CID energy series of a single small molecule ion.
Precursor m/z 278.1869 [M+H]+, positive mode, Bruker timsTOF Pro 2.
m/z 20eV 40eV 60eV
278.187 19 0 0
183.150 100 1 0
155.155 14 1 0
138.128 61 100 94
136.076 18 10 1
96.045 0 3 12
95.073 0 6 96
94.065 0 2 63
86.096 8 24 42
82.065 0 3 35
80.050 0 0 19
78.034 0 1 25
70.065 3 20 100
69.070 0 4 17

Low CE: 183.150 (C10H19N2O+) most intense. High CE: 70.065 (C4H8N+) most intense.
{"formula": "C15H23N3O2", "smiles": "CCCCC(C(N)=O)N1CCC(Oc2ccccn2)C1"}
